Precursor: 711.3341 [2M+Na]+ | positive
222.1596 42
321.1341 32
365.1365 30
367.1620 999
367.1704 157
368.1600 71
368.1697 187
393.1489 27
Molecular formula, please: C19H24N2O4. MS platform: Bruker timsTOF Pro 2. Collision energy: 40 eV. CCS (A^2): 259.9.
